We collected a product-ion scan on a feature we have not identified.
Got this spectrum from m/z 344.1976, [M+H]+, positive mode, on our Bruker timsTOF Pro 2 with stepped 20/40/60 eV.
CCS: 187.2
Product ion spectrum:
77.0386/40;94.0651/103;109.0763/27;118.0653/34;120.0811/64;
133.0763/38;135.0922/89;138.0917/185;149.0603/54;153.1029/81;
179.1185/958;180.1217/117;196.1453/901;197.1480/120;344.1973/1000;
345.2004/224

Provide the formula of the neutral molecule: C19H25N3O3. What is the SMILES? C(CO)n1c(C)nc2c1CCC(NC(=O)c1cc(C)cc(C)c1O)C2. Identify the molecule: 2-hydroxy-N-[1-(2-hydroxyethyl)-2-methyl-4,5,6,7-tetrahydro-1H-1,3-benzodiazol-5-yl]-3,5-dimethylbenzamide.
